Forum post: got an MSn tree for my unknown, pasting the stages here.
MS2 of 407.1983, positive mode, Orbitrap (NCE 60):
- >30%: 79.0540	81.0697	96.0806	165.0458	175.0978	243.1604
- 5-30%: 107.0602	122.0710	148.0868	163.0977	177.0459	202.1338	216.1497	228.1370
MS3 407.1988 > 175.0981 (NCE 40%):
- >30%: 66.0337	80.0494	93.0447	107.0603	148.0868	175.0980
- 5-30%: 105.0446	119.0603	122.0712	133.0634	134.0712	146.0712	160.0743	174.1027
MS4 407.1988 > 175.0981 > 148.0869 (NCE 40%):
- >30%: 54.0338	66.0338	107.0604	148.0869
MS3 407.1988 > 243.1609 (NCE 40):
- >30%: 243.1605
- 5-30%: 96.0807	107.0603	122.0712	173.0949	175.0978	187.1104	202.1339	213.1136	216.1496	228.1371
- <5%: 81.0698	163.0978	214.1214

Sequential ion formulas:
C22H24FN6O+ -(C13H13FN2O)-> C9H11N4+ -(CHN)-> C8H10N3+
C22H24FN6O+ -(C8H5FN2O)-> C14H19N4+
- Determine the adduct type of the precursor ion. [M+H]+
- What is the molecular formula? C22H23FN6O
- In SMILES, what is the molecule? Cc1cc(N2CCC(Cn3cnc4cc(F)ccc4c3=O)CC2)n2nc(C)cc2n1
